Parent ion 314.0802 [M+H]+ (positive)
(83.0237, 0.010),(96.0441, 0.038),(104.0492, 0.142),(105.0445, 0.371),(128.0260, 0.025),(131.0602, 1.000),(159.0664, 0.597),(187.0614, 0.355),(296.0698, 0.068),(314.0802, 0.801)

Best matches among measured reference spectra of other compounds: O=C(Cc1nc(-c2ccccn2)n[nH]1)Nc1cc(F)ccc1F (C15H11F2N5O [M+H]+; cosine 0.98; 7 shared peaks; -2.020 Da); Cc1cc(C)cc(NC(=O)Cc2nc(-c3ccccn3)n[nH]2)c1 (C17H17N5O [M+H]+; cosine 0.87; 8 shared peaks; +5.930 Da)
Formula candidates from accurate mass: C14H12N5O2P (+0.2 ppm), C15H12ClN5O (-0.4 ppm), C15H11F4NO2 (+1.1 ppm), C7H14Cl2FN9 (-1.3 ppm), C9H16FN3O6S (-4.7 ppm); 29 CHNOPSFCl formulas within 5 ppm
Deduce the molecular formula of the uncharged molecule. C15H12ClN5O
Label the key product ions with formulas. 187.0614 C9H7N4O+, 159.0664 C8H7N4+, 104.0492 C7H6N+
Can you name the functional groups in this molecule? amide; benzene ring; pyridine; aryl chloride
Structure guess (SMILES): C(C(=O)Nc1ccc(Cl)cc1)c1nc(-c2ccccn2)n[nH]1
MS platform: Orbitrap ID-X
Energy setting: stepped or merged NCE 20/30/60
